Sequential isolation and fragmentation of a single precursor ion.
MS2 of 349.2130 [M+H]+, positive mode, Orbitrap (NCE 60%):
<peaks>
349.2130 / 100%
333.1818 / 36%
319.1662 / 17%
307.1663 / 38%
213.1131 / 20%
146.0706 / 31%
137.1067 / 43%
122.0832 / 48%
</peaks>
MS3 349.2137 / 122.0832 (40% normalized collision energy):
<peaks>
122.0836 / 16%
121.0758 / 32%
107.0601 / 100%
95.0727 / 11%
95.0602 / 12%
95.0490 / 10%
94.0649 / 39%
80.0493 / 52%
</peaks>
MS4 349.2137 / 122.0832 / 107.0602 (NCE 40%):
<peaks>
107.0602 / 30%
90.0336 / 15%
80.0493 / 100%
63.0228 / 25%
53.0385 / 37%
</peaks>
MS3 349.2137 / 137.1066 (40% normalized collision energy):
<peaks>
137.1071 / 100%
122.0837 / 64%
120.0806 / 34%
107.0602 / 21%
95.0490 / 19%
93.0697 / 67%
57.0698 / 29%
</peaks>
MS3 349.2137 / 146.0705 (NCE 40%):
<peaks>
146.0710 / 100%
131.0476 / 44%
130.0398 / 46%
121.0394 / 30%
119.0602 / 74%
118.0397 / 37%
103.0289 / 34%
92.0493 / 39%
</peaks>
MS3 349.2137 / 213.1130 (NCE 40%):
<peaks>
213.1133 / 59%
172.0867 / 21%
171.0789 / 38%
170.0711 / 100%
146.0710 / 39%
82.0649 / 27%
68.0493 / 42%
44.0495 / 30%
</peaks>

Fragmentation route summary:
C20H25N6+, minus C13H15N4 gives C7H10N2+, minus CH3 gives C6H7N2+
C20H25N6+, minus C12H12N4 gives C8H13N2+
C20H25N6+, minus C12H17N3 gives C8H8N3+
C20H25N6+, minus C8H12N2 gives C12H13N4+
Question: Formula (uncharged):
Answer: C20H24N6
Question: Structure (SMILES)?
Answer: CC(C)(C)c1ccc(N2CC3CN(c4ccc(C#N)nc4)CC3C2)nn1
